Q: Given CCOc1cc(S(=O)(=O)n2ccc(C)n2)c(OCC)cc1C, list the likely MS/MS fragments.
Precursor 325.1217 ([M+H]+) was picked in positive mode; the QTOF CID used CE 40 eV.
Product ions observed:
91.055	27
95.086	21
105.071	23	C8H9+
111.045	18
123.045	31
123.081	23	C8H11O+
133.066	24	C9H9O+
136.053	38
139.040	71
143.017	31
151.076	100	C9H11O2+
171.012	42
